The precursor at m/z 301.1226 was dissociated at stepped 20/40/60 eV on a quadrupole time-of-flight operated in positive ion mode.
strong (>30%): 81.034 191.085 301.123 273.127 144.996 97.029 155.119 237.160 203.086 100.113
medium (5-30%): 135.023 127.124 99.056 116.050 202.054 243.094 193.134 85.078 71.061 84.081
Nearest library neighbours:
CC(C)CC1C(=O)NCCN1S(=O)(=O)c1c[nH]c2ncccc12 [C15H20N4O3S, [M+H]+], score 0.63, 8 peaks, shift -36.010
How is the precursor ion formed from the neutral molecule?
[M+H]+
Mass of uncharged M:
300.1144
Give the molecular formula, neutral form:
C13H20N2O4S
Structure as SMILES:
Cc1ccc(S(=O)(=O)N2CCN(CC(C)C)C(=O)C2)o1
